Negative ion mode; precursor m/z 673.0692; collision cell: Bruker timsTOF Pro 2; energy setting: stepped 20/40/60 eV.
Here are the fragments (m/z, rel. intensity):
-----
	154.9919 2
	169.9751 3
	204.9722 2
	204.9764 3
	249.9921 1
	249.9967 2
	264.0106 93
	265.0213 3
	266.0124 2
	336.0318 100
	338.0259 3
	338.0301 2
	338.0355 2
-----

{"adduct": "[2M-H]-", "formula": "C12H16ClNO6S", "rdbe": "5", "groups": "carboxylic acid, methoxy, sulfonamide, benzene ring, aryl chloride", "smiles": "COc1cc(OC)c(S(=O)(=O)N(C)CCC(=O)O)cc1Cl"}
